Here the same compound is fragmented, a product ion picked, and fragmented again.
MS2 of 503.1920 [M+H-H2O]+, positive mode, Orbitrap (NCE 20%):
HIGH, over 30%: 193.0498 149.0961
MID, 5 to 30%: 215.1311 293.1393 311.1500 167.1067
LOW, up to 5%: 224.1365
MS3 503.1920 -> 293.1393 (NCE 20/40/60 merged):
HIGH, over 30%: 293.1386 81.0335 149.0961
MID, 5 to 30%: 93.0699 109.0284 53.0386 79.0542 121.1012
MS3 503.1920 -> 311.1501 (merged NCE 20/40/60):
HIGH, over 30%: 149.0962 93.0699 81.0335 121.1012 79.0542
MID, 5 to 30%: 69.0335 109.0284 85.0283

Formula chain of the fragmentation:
C26H31O10+ -(C10H10O5)-> C16H21O5+
C26H31O10+ -(C10H8O4)-> C16H23O6+
FORMULA: C26H32O11
CLASS: Saccharolipids
NP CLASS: Polyketides / Chromanes
SMILES: Cc1cc(=O)c2c(O)cc(OC3OC(COC(=O)C4=CCC(C(C)(C)O)CC4)C(O)C(O)C3O)cc2o1
NAME: cypellocarpin C
